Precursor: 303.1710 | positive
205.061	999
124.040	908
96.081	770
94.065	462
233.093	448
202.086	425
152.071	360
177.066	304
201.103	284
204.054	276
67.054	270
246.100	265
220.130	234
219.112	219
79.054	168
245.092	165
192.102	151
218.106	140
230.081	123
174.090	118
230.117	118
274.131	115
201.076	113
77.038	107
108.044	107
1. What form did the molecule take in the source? [M+H]+
2. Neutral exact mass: 302.1630
3. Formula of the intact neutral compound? C17H22N2O3
4. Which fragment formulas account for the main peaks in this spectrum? 246.100 C13H14N2O3+; 233.093 C12H13N2O3+; 202.086 C12H12NO2+; 201.103 C12H13N2O+; 152.071 C8H10NO2+; 96.081 C6H10N+; 94.065 C6H8N+; 67.054 C5H7+
5. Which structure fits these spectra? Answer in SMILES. CCOc1ccc(NC(=O)C2(C#N)CCCC2)cc1OCC
6. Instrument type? Bruker timsTOF Pro 2
7. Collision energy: 40 eV
8. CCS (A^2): 180.7
